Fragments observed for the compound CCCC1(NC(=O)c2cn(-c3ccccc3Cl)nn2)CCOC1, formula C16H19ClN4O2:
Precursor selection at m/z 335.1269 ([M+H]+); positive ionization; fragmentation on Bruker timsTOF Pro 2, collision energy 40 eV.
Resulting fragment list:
ProductMz,INTENSITY,annotation
83.0861,6,C6H11+
117.0582,36,
132.0689,8,
150.0112,30,
152.0268,23,
177.0221,10,
178.0062,100,
195.0328,7,
